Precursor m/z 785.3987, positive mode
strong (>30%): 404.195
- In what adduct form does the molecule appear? [2M+Na]+
- Uncharged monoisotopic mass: 381.2052
- Elemental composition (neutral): C22H27N3O3
- Instrument: Bruker timsTOF Pro 2
- CE: 20/40/60 eV combined
- Collision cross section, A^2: 280.2
